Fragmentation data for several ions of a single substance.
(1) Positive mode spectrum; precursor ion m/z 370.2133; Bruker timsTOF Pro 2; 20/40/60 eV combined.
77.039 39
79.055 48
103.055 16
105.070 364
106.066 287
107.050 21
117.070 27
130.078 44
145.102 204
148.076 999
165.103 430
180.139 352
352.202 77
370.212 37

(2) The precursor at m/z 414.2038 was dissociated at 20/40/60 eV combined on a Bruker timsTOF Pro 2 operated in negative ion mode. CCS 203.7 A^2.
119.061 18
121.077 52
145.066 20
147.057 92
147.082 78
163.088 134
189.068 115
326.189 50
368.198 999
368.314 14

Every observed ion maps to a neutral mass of 369.2060 from 370.2133 as [M+H]+, 369.2056 from 414.2038 as [M+HCOO]-.
Formula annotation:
C21H27N3O3
Note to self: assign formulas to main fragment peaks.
from the [M+HCOO]- precursor, 368.198 C21H26N3O3-, 189.068 C10H9N2O2-, 163.088 C9H11N2O-, 147.082 C10H11O-, 147.057 C8H7N2O-
Propose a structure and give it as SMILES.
CC(=O)Nc1cccc(CNC(=O)NCC(CO)Cc2ccc(C)cc2)c1
